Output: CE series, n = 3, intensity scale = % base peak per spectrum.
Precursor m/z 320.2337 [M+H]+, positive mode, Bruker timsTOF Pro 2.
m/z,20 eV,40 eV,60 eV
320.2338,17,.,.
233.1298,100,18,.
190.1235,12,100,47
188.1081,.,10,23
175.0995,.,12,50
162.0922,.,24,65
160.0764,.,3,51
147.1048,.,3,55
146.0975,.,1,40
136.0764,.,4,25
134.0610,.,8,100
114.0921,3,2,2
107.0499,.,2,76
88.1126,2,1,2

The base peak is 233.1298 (C13H17N2O2+) when the collision energy is low and 134.0610 (C8H8NO+) when it is high.
1. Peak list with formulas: 233.1298 C13H17N2O2+, 190.1235 C12H16NO+, 188.1081 C12H14NO+, 175.0995 C11H13NO+, 162.0922 C10H12NO+, 160.0764 C10H10NO+, 147.1048 C10H13N+, 146.0975 C10H12N+
2. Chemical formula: C18H29N3O2
3. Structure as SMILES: CCCN(CC)C(=O)NC1CCCN(c2cccc(OC)c2)C1
